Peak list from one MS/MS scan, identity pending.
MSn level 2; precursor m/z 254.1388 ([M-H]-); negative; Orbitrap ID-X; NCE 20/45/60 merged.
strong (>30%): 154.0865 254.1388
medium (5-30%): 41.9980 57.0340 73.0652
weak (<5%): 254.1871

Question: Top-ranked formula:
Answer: C13H21NO4
Question: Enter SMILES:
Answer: CC(C)(C)OC(=O)N1CC2CCCC2(C(=O)O)C1
